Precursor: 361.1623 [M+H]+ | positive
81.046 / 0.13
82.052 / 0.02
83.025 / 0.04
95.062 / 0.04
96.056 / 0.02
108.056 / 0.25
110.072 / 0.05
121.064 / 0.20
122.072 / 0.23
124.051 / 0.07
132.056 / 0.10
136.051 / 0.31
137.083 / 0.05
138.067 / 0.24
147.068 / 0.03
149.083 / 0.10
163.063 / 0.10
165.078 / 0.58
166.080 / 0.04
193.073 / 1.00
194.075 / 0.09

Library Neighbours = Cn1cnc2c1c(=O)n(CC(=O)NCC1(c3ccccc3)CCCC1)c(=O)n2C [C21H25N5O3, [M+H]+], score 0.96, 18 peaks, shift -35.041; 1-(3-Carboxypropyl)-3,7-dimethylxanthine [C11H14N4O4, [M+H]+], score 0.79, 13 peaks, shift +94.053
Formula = C16H20N6O4
Smiles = Cn1cnc2c1c(=O)n(CC(=O)NC1CCN(C3CC3)C1=O)c(=O)n2C
Instrument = Bruker timsTOF Pro 2
Collision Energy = 60 eV
Ccs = 181.4
